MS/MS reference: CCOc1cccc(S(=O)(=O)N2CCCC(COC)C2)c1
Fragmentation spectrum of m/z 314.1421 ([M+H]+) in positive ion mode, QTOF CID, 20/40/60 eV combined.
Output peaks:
moz = [77.039, 91.055, 96.081, 114.092, 121.065, 139.076, 185.027, 214.054, 228.070, 282.117, 314.143]
RelativeIntensity = [23, 15, 13, 25, 85, 4, 22, 9, 51, 100, 57]
